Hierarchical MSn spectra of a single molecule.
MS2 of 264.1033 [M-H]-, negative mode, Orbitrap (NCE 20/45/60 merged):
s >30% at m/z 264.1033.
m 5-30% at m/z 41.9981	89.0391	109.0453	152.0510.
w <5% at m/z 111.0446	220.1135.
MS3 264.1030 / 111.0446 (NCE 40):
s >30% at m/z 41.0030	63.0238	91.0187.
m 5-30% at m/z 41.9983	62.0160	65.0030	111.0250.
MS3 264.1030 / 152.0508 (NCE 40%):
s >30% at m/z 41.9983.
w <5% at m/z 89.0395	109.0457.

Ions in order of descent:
C14H15FNO3-, minus C8H8FNO gives C6H7O2-
Question: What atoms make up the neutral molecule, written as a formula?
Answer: C14H16FNO3
Question: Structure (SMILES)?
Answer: Cc1ccc(F)cc1C(=O)NC1CCC(C(=O)O)C1
